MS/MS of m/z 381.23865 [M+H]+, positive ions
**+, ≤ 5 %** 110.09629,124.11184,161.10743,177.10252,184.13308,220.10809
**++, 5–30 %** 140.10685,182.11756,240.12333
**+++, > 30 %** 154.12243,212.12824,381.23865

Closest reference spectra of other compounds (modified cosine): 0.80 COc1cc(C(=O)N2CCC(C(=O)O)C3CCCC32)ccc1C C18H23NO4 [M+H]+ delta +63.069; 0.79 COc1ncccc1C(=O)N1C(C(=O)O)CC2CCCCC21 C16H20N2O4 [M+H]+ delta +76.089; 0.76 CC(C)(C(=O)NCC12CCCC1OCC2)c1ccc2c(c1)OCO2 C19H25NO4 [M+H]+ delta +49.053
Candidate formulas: C20H32N2O5 (+0.7 ppm), C18H34F2N2O2S (+1.2 ppm), C17H33FN2O6 (-2.3 ppm), C21H33FN2OS (+4.2 ppm); 21 CHNOPSFCl formulas within 5 ppm
Formula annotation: C20H32N2O5
Connectivity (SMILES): CC1(C)CN(C(=O)COCC(=O)N2CC(C)(C)C3COCC32)C2COCC21
Instrument: Orbitrap ID-X
CE: stepped or merged NCE 20/45/60
